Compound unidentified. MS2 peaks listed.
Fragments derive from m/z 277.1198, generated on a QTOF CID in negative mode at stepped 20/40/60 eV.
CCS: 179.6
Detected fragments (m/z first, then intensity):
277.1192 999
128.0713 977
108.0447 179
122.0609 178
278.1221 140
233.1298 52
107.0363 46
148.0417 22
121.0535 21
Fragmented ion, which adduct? [M-H]-
Chemical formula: C14H18N2O4
2D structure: Cc1cccn(CC(=O)N2CCC(C(=O)O)CC2)c1=O
Can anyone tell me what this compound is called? 1-[2-(3-methyl-2-oxo-1,2-dihydropyridin-1-yl)acetyl]piperidine-4-carboxylic acid
